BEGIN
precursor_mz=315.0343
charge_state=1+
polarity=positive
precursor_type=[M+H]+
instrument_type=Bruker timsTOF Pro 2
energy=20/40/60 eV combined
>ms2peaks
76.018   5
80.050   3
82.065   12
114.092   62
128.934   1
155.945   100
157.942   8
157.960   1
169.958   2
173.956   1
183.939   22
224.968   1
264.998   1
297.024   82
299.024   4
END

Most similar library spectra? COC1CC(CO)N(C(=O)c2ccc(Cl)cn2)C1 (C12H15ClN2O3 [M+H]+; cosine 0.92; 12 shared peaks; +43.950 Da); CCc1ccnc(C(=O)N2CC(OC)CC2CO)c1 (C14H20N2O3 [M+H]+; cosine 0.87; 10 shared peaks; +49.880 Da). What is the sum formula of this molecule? C12H15BrN2O3. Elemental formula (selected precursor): C12H16BrN2O3+. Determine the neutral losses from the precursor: H2O (water) to 297.024. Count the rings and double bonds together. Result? 6. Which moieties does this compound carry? amide; alcohol; methoxy; pyridine; pyrrolidine; aryl bromide. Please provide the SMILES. COC1CC(CO)N(C(=O)c2ncccc2Br)C1.
